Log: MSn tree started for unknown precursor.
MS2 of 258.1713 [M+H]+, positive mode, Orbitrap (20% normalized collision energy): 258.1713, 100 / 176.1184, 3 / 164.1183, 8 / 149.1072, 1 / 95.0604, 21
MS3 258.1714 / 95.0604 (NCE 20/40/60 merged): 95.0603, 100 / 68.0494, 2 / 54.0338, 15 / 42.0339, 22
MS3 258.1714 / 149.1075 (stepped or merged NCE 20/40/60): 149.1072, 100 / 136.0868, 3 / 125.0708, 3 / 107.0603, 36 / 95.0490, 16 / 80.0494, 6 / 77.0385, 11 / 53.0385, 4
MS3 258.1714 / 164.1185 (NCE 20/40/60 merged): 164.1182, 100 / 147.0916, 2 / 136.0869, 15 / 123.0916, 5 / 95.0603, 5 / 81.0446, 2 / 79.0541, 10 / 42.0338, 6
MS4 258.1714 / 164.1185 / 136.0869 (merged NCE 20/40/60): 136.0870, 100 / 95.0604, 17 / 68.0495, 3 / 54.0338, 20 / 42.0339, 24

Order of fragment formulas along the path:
C14H20N5+, minus C9H13N3 gives C5H7N2+
C14H20N5+, minus C5H7N3 gives C9H13N2+
C14H20N5+, minus C5H6N2 gives C9H14N3+, minus C2H4 gives C7H10N3+
{"formula": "C14H19N5", "smiles": "Cc1nc2c(c(NCc3cnn(C)c3)n1)CCCC2"}
